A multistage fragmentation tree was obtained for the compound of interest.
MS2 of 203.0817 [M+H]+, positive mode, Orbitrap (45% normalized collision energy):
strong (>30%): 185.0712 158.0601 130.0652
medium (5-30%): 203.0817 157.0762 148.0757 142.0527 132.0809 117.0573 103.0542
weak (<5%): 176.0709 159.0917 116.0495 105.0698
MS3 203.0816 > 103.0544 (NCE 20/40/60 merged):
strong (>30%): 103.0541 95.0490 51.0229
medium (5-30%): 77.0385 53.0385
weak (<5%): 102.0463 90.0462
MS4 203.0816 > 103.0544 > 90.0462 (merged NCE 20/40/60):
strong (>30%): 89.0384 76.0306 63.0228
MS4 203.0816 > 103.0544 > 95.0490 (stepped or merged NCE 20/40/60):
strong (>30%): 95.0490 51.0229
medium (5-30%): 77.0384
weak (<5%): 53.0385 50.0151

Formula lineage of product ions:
C11H11N2O2+ -(C3H4N2O2)-> C8H7+ -(CH)-> C7H6+
- Elemental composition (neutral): C11H10N2O2
- Assigned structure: Cc1ccc(-n2ccnc2)c(C(=O)O)c1
